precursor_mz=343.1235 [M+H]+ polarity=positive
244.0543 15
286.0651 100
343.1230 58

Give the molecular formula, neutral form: C17H18N4O2S. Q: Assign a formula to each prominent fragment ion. 286.0651 C14H12N3O2S+, 244.0543 C12H10N3OS+. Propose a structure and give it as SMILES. COc1ccc2c(C)cc3nnc(SCC(=O)NC4CC4)n3c2c1. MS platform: Bruker timsTOF Pro 2. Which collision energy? 20 eV. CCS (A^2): 177.7.
